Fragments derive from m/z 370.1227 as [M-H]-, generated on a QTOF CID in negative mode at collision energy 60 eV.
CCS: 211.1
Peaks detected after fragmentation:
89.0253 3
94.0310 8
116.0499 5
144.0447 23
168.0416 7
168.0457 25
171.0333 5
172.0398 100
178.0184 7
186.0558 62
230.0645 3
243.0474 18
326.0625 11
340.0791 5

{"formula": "C19H21N3O3S", "groups": "amide, benzene ring, indole, thiazole", "smiles": "CCOc1cc2c(c3[nH]c(C(=O)NCc4nc(C)cs4)cc13)OC(C)C2"}
